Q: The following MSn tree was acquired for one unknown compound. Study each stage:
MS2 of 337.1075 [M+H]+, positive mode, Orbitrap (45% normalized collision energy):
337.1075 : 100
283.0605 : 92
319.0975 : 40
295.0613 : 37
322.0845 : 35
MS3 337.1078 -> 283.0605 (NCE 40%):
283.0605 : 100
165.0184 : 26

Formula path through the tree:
C20H17O5+ -(C4H6)-> C16H11O5+
Top-ranked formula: C20H16O5
How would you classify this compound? Phenylpropanoids and polyketides > Flavonoids > Pyranoflavonoids
Top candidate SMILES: CC1(C)C=Cc2c(cc3oc(-c4ccc(O)cc4)cc(=O)c3c2O)O1
Molecule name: Carpachromene
